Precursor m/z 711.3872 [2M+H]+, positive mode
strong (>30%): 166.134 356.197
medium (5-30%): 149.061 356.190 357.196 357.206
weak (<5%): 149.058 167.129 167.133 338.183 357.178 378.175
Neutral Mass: 355.1896
Formula: C20H25N3O3
Groups: amide, benzene ring, piperidine, pyrazole
Smiles: Cc1cc(C2CCCN(C(=O)CCc3ccc4c(c3)OCCO4)C2)[nH]n1
Instrument: Bruker timsTOF Pro 2
Collision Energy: 60 eV
Ccs: 253.5
